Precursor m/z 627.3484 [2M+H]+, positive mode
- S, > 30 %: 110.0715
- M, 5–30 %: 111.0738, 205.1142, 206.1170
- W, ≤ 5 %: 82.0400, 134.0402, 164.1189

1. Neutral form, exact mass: 313.1703
2. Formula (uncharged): C17H20FN5
3. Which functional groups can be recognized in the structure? secondary amine; nitrile; benzene ring; aryl fluoride
4. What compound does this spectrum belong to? 4-fluoro-3-{[(2-methyl-1-{5H,6H,7H-pyrrolo[2,1-c][1,2,4]triazol-3-yl}propyl)amino]methyl}benzonitrile
5. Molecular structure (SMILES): CC(C)C(NCc1cc(C#N)ccc1F)c1nnc2n1CCC2
6. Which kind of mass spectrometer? Bruker timsTOF Pro 2
7. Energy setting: 60 eV
8. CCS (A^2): 232.7
